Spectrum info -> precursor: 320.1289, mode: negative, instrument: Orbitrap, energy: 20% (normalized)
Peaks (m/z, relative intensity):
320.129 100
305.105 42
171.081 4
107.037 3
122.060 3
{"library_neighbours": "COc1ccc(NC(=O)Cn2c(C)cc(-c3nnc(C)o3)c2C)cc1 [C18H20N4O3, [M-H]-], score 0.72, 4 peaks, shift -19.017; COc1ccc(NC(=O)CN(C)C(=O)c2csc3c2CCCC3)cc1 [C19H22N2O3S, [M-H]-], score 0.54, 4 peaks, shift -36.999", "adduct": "[M-H]-", "formula": "C20H19NO3", "fragments": "305.105 C19H15NO3-; 171.081 C12H11O-", "smiles": "CCc1oc(-c2ccccc2)cc1C(=O)Nc1ccc(OC)cc1"}
